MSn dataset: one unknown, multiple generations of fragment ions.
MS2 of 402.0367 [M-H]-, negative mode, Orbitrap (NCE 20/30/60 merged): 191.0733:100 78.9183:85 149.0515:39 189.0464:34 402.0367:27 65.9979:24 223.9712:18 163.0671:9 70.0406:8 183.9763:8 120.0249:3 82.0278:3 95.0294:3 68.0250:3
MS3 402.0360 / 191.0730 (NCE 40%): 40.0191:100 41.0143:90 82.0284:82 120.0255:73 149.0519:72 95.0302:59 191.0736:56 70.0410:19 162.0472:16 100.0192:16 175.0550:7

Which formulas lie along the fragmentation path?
C17H14BrFN5O-, minus C8H6BrNO gives C9H8FN4-
1. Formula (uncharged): C17H15BrFN5O
2. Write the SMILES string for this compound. Cc1ccc(NC(=O)c2nnn(Cc3ccc(F)cc3)c2N)c(Br)c1
